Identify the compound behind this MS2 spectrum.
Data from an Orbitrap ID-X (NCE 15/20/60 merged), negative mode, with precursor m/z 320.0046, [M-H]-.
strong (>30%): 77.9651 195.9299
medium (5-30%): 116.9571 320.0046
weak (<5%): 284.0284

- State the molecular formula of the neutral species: C9H12ClN5O2S2
- Please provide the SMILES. CN(C)c1n[nH]c(CNS(=O)(=O)c2sccc2Cl)n1
